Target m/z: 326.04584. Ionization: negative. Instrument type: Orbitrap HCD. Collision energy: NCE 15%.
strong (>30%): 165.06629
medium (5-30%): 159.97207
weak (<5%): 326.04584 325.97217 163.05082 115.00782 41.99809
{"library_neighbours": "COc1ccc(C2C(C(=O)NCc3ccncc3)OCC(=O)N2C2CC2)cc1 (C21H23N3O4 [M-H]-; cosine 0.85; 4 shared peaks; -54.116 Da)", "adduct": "[M-H]-", "neutral_mass": "327.0541", "candidate_formulas": "C20H9NO4 (-0.1 ppm), C10H13ClF3N5S (-0.3 ppm), C14H15Cl2N3O2 (-3.1 ppm), C10H18NO7PS (-3.2 ppm), C21H10FNS (+4.0 ppm); 44 CHNOPSFCl formulas within 5 ppm", "formula": "C14H15Cl2N3O2", "fragments": "165.06629 C8H9N2O2-; 159.97207 C6H4Cl2N-; 41.99809 CNO-", "diagnostic_ions": "41.99809 = cyanate", "smiles": "Cn1cccc1C(O)CNC(=O)Nc1ccc(Cl)c(Cl)c1"}
